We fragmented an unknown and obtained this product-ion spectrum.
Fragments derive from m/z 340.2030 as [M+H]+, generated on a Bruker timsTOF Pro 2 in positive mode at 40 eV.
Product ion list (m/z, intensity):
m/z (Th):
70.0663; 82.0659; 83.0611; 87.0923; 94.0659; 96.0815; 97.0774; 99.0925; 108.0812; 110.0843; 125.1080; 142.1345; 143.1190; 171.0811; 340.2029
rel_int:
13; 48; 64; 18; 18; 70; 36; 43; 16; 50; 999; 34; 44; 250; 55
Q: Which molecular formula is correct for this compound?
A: C20H25N3O2
Q: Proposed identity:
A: N-({1,4-diazabicyclo[2.2.2]octan-2-yl}methyl)-2-(7-methoxynaphthalen-1-yl)acetamide
Q: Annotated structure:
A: C(C(=O)NCC1CN2CCN1CC2)c1cccc2ccc(OC)cc12
